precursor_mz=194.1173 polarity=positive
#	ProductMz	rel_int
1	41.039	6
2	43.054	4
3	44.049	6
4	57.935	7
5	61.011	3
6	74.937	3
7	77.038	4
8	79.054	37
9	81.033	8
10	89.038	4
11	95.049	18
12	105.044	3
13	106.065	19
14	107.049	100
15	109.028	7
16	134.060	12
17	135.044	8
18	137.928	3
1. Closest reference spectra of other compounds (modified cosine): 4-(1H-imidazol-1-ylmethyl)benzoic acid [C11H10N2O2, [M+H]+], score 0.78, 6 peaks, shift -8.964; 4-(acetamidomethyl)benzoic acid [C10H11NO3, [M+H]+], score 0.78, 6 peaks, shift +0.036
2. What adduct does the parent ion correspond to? [M+H-H2O]+
3. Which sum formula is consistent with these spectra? C11H17NO3
4. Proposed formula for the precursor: C11H16NO2+
5. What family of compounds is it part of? Benzenoids > Phenols > Benzenediols
6. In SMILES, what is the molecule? Oc1ccc(C(O)CNC(C)C)cc1O
7. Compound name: Isoproterenol
8. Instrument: Orbitrap ID-X
9. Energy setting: NCE 60%
